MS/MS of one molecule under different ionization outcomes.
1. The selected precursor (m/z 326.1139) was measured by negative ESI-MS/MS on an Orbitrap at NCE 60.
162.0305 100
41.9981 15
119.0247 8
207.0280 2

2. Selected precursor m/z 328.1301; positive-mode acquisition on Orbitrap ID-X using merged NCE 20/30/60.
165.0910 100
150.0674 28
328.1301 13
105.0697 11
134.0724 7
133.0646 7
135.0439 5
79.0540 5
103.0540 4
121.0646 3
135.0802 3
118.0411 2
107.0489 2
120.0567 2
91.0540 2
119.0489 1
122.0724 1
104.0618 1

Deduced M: 327.1212 from 326.1139 as [M-H]-, 327.1228 from 328.1301 as [M+H]+.
formula	C17H17N3O4
fragments	from the [M-H]- precursor, 162.0305 C7H4N3O2-; 41.9981 CNO-
smiles	COc1ccc(CCn2c(=O)[nH]c3cccnc3c2=O)cc1OC
